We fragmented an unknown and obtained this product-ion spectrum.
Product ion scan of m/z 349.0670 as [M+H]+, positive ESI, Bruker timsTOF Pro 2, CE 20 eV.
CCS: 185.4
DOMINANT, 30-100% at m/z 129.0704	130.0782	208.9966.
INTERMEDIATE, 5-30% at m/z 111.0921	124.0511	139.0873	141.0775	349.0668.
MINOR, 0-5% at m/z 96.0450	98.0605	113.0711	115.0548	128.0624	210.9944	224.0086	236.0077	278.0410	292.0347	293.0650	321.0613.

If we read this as [M+H]+, the neutral should be 349.0670 - 1.0073 = 348.0597 Da.
Allowing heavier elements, C15H17BrN4O fits at +3.3 ppm (RDBE 9).
Fragment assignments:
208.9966 C10H10Br+, loss of C5H8N4O
141.0775 C5H9N4O+, loss of C10H9Br
130.0782 C10H10+, loss of C5H8BrN4O
129.0704 C10H9+, loss of C5H9BrN4O
124.0511 C5H6N3O+, loss of C10H12BrN
Here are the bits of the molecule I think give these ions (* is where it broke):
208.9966 *C1CC(c2ccc(Br)cc2)C1
141.0775 *NC(=O)c1nnn(C)c1C
130.0782 *c1ccc(C2CC(*)C2)cc1
129.0704 *c1ccc(C2CC(*)C2)cc1
Here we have 1,5-dimethyl-N-[(1r,3r)-3-(4-bromophenyl)cyclobutyl]-1H-1,2,3-triazole-4-carboxamide, C15H17BrN4O, whose SMILES is c1cc(Br)ccc1C1CC(NC(=O)c2nnn(C)c2C)C1.
Note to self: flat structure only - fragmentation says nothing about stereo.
